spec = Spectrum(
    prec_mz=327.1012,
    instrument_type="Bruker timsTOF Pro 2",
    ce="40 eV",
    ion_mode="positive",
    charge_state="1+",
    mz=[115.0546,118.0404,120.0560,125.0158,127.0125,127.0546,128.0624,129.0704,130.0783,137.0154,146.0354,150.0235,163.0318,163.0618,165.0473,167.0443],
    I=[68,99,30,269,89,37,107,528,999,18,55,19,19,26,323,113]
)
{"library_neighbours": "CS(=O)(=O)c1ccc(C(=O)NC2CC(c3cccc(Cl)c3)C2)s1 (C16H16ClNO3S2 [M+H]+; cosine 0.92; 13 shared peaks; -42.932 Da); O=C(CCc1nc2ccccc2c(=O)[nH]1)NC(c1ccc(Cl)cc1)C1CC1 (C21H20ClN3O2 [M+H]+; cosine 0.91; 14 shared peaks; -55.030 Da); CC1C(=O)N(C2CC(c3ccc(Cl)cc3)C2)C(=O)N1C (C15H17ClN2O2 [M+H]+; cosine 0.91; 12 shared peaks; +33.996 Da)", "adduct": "[M+H]+", "candidate_formulas": "C17H15ClN4O (+1.5 ppm), C9H19ClN6O3S (+3.5 ppm), C19H15FO4 (-4.6 ppm); 78 CHNOPSFCl formulas within 10 ppm", "formula": "C17H15ClN4O", "precursor_ion": "C17H16ClN4O+", "smiles": "O=C(NC(c1ccc(Cl)cc1)C1CC1)c1nccn2ccnc12"}
